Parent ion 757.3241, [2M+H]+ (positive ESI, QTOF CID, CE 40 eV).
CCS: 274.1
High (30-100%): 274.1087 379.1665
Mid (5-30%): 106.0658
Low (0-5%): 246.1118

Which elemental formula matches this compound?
C22H22N2O4
What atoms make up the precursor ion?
C44H45N4O8+
Which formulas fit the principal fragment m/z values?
379.1665 C22H23N2O4+; 274.1087 C15H16NO4+; 246.1118 C14H16NO3+; 106.0658 C7H8N+
Substructure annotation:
carboxylic acid; amide; lactam; benzene ring; pyrrolidine
State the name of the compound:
(3S,4R)-1-(5-oxo-1-phenylpyrrolidine-3-carbonyl)-4-phenylpyrrolidine-3-carboxylic acid
Write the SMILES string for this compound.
O=C(O)C1CN(C(=O)C2CC(=O)N(c3ccccc3)C2)CC1c1ccccc1
